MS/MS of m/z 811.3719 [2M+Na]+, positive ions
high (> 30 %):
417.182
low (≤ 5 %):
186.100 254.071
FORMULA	C21H23FN6O
PRECURSOR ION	C42H46F2N12NaO2+
SMILES	Cn1ccc(C(NC(=O)N2CCC(c3ccncn3)CC2)c2ccc(F)cc2)n1
INSTRUMENT	Bruker timsTOF Pro 2
COLLISION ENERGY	40 eV
CCS	285.0
